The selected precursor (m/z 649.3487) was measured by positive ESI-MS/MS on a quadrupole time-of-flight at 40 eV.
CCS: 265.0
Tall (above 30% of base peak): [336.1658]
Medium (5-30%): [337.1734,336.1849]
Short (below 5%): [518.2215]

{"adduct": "[2M+Na]+", "formula": "C18H23N3O2"}
